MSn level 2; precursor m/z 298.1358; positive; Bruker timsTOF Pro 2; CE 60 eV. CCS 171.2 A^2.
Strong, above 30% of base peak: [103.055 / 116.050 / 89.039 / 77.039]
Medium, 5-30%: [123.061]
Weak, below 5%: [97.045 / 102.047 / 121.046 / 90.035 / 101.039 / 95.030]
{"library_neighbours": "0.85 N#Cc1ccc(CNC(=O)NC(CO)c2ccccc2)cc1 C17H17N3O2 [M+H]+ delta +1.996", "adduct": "[M+H]+", "formula": "C17H16FN3O", "fragments": "123.061 C8H8F+, 121.046 C8H6F+, 103.055 C8H7+, 97.045 C6H6F+", "name": "1-[(4-cyanophenyl)methyl]-3-[2-(3-fluorophenyl)ethyl]urea", "smiles": "N#Cc1ccc(CNC(=O)NCCc2cccc(F)c2)cc1"}
